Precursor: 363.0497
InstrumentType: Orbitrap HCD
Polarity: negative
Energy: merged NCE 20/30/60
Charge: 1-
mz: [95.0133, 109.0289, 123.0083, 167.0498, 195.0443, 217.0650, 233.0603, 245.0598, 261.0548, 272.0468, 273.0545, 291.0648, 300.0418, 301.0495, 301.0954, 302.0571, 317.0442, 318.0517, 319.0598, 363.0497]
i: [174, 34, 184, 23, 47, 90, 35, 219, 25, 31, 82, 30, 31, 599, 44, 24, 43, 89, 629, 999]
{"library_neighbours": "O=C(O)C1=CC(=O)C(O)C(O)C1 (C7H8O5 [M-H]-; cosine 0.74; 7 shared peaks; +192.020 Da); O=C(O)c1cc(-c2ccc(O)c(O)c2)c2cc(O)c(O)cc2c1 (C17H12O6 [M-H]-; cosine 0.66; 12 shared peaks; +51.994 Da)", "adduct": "[M-H]-", "neutral_mass": "364.0583", "formula": "C20H12O7", "class": "Organoheterocyclic compounds > Benzopyrans > 1-benzopyrans", "name": "Gallein", "smiles": "O=C1OC2(c3ccccc31)c1ccc(O)c(O)c1Oc1c2ccc(O)c1O"}
